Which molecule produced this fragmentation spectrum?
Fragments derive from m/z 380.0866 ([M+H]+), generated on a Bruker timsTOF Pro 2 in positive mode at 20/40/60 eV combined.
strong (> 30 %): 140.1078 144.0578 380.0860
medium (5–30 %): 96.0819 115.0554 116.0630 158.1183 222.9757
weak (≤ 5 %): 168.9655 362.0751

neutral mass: 379.0783
precursor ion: C18H23BrNO3+
fragments: 144.0578 C10H8O+; 140.1078 C8H14NO+; 116.0630 C9H8+
formula: C18H22BrNO3
rdbe: 8
groups: carboxylic acid, amide, benzene ring, piperidine, aryl bromide
smiles: O=C(O)CCC1CCCN(C(=O)C2CC2c2cccc(Br)c2)C1
